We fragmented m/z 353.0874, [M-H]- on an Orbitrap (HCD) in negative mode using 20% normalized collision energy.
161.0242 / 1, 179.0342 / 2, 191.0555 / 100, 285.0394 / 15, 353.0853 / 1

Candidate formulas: C16H18O9 (-1.1 ppm), C12H20ClF5N2S (-2.6 ppm), C13H18F3N2O4P (-2.7 ppm), C9H14F3N8O2P (+4.9 ppm); 55 CHNOPSFCl formulas within 5 ppm. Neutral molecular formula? C16H18O9. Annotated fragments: 285.0394 C15H9O6-; 191.0555 C7H11O6-. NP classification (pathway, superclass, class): Shikimates and Phenylpropanoids / Phenylpropanoids (C6-C3). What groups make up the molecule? carboxylic acid; ester; phenol; alcohol; benzene ring. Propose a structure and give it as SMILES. O=C(C=Cc1ccc(O)c(O)c1)OC1(C(=O)O)CC(O)C(O)C(O)C1. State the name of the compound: 1-Caffeoylquinic acid. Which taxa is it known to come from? Morus alba, Cynara cardunculus and 1 more.
